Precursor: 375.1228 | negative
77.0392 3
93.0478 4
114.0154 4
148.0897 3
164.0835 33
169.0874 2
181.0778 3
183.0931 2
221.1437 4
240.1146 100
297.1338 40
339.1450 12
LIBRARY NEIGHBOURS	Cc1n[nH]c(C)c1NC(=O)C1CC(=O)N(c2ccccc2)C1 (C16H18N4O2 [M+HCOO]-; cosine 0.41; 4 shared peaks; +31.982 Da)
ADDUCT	[M+Cl]-
NEUTRAL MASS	340.1535
FORMULA	C18H20N4O3
FRAGMENTS	297.1338 C16H17N4O2-, 240.1146 C14H14N3O-, 164.0835 C8H10N3O-
SMILES	CC(=O)NCC(=O)NCC(=O)NC(c1ccccc1)c1ccccn1
INSTRUMENT	Bruker timsTOF Pro 2
COLLISION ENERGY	40 eV
CCS	189.8
